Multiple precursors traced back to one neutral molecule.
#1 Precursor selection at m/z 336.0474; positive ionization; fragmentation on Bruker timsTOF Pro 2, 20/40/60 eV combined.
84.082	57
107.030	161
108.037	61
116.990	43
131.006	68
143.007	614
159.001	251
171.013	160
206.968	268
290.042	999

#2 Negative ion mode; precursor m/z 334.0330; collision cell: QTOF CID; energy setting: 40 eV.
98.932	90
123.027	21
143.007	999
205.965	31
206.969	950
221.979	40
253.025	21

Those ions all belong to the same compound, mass 335.0401 from 336.0474 as [M+H]+, 335.0403 from 334.0330 as [M-H]-.
Proposed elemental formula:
C13H15ClFNO4S
Annotate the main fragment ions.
from the [M-H]- precursor, 206.969 C7H5ClFO2S-, 143.007 C7H5ClF-
SMILES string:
Cc1cc(S(=O)(=O)N2CCCCC2C(=O)O)c(Cl)cc1F
Name:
1-(2-chloro-4-fluoro-5-methylbenzenesulfonyl)piperidine-2-carboxylic acid
